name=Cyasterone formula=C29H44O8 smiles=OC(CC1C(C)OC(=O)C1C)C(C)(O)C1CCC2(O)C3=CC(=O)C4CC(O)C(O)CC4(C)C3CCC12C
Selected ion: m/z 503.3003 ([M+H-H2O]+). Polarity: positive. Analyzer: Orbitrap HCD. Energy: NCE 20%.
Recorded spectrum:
157.085 (68) [C8H13O3+]
185.117 (61) [C10H17O3+]
283.170 (213) [C19H23O2+]
301.180 (999) [C19H25O3+]
329.212 (74) [C21H29O3+]
467.278 (142) [C29H39O5+]
485.290 (670) [C29H41O6+]
503.301 (171) [C29H43O7+]
